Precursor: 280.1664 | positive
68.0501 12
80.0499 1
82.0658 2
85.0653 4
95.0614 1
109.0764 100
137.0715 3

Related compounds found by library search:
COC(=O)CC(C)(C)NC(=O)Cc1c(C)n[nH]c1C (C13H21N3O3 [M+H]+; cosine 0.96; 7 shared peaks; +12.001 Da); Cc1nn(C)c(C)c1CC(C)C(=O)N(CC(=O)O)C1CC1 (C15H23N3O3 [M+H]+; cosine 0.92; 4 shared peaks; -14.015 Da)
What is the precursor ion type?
[M+H]+
Neutral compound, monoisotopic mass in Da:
279.1583
What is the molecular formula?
C14H21N3O3
Annotated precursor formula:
C14H22N3O3+
Structure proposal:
COC(=O)CC1(NC(=O)Cc2c(C)n[nH]c2C)CCC1
State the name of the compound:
methyl 2-{1-[2-(3,5-dimethyl-1H-pyrazol-4-yl)acetamido]cyclobutyl}acetate
Instrument:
Bruker timsTOF Pro 2
Energy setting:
60 eV
Collision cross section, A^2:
170.8
